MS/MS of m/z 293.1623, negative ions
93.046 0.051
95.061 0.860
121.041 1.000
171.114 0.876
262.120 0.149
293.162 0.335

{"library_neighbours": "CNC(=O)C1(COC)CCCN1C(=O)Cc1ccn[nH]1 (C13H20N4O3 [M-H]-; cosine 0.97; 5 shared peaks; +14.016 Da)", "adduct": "[M-H]-", "neutral_mass": "294.1692", "candidate_formulas": "C14H22N4O3 (+1.3 ppm), C12H27N2O4P (-4.3 ppm), C13H27ClN2O3 (-4.9 ppm); 13 CHNOPSFCl formulas within 10 ppm", "formula": "C14H22N4O3", "fragments": "171.114 C8H15N2O2-; 121.041 C6H5N2O-; 95.061 C5H7N2-", "smiles": "CNC(=O)C1(COC)CCCN1C(=O)Cc1cc(C)[nH]n1", "instrument": "Bruker timsTOF Pro 2", "collision_energy": "20 eV", "ccs": "169.9"}
